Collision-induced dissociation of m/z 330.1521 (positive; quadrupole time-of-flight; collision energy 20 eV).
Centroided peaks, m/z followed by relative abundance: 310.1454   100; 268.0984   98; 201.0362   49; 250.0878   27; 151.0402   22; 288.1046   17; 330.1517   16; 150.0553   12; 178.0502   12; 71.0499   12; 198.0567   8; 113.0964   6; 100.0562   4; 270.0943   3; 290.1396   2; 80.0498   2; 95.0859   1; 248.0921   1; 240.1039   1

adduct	[M+H]+
neutral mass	329.1439
candidate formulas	C16H21F2NO4 (+2.9 ppm), C14H18F3N5O (-4.6 ppm), C19H20FNO3 (+6.4 ppm); 44 CHNOPSFCl formulas within 10 ppm
formula	C16H21F2NO4
smiles	COc1cccc(C(=O)NC2CC(OC(C)C)C2)c1OC(F)F
